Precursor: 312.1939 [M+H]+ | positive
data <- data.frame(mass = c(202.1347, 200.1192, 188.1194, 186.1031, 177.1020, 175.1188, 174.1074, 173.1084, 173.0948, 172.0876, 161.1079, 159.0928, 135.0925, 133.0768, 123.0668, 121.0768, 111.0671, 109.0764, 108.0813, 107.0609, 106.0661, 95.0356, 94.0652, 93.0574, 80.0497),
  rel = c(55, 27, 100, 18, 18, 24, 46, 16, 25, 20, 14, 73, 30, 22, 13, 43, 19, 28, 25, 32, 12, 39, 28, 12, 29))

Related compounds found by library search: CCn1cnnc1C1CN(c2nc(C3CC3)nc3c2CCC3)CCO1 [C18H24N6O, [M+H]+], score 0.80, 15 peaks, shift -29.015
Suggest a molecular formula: C16H21N7
Annotated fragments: 202.1347 C12H16N3+, 188.1194 C11H14N3+, 159.0928 C10H11N2+
Molecular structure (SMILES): c1nc(N2CCN(c3nc(C4CC4)nc4c3CCC4)CC2)n[nH]1
Which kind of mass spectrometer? Bruker timsTOF Pro 2
CE: 60 eV
Collision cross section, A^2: 177.9
